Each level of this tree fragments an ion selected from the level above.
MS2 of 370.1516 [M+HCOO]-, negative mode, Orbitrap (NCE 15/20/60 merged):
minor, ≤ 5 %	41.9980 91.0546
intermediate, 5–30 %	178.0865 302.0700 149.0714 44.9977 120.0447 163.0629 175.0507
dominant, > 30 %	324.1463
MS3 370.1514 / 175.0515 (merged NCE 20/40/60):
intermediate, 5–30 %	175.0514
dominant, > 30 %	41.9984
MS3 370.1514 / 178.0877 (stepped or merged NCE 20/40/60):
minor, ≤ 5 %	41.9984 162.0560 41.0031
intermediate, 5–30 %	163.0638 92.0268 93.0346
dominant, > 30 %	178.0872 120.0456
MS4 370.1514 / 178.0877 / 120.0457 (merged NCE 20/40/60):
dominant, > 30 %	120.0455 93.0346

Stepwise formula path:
C18H20N5O4-, minus C8H8N4O2 gives C10H12NO2-, minus C3H6O gives C7H6NO-
Formula	C17H19N5O2
Smiles	COc1cccc(CNC(=O)CCNc2cnc3cnccn23)c1
Name	3-({IMIDAZO[1,2-A]PYRAZIN-3-YL}AMINO)-N-[(3-METHOXYPHENYL)METHYL]PROPANAMIDE
